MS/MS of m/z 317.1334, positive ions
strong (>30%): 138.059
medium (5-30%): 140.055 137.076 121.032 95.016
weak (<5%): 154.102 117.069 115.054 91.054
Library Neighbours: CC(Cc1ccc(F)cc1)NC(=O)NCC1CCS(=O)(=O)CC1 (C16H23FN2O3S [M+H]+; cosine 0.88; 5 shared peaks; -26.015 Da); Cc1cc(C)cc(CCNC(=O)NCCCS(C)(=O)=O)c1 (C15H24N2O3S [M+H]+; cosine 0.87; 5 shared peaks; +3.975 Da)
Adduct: [M+H]+
Candidate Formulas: C14H21FN2O3S (+1.4 ppm), C9H25ClN6S2 (-3.0 ppm), C17H17F5 (+3.4 ppm), C15H14F2N6 (+4.2 ppm), C10H23ClFN4O2P (+9.5 ppm); 52 CHNOPSFCl formulas within 10 ppm
Formula: C14H21FN2O3S
Fragments: 138.059 C4H12NO2S+; 137.076 C9H10F+; 121.032 C4H9O2S+; 115.054 C9H7+; 95.016 C2H7O2S+
Groups: sulfone, urea, benzene ring, aryl fluoride
Smiles: Cc1cc(F)ccc1CCNC(=O)NC(C)CS(C)(=O)=O
Instrument: Bruker timsTOF Pro 2
Collision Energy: stepped 20/40/60 eV
Ccs: 162.2
